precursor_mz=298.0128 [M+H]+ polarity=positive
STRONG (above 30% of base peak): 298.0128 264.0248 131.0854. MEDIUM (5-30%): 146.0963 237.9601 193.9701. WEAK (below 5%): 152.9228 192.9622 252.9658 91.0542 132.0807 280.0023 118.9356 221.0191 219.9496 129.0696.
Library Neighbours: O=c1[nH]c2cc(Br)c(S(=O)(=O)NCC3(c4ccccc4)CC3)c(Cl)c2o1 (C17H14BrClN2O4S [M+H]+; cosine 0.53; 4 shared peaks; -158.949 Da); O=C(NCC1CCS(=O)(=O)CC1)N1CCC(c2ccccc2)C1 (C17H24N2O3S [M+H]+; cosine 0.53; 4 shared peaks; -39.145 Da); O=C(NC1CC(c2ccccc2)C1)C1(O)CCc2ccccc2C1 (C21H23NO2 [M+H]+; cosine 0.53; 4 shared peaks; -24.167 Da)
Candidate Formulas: C13H12ClNOS2 (+2.2 ppm), C6H11F3NO5PS (+2.6 ppm), C9H2F3N7S (+3.6 ppm); 30 CHNOPSFCl formulas within 5 ppm
Formula: C13H12ClNOS2
Groups: benzene ring, aryl chloride
Smiles: c1(=O)ssc(N2CCc3ccccc3C2C)c1Cl
Instrument: Orbitrap ID-X
Collision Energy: 20% (normalized)
